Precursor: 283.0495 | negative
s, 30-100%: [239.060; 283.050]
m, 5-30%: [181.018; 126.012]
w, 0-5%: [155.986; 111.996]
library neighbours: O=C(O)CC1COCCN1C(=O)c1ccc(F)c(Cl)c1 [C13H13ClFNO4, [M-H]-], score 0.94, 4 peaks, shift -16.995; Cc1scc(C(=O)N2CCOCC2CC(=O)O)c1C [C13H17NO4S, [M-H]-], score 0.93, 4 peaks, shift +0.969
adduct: [M-H]-
candidate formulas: C12H13ClN2O4 (+1.4 ppm), C7H14Cl2N6O2 (+4.4 ppm), C10H18ClFN2S2 (-5.7 ppm); 47 CHNOPSFCl formulas within 10 ppm
formula: C12H13ClN2O4
precursor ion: C12H12ClN2O4-
fragments: 239.060 C11H12ClN2O2-, 181.018 C8H6ClN2O-
name: 2-[4-(5-chloropyridine-2-carbonyl)morpholin-3-yl]acetic acid
smiles: c1(Cl)ccc(C(=O)N2CCOCC2CC(=O)O)nc1
instrument: Bruker timsTOF Pro 2
collision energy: 20 eV
ccs: 163.8
